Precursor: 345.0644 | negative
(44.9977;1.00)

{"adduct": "[M+HCOO]-", "candidate_formulas": "C16H13ClN2O2 (-1.2 ppm), C9H13ClN8S (-3.5 ppm), C17H8N4O2 (+4.9 ppm); 25 CHNOPSFCl formulas within 5 ppm", "formula": "C16H13ClN2O2", "smiles": "N#Cc1c(N2CCCC2)cc(-c2ccc(Cl)cc2)oc1=O", "instrument": "Orbitrap ID-X", "collision_energy": "60% (normalized)"}
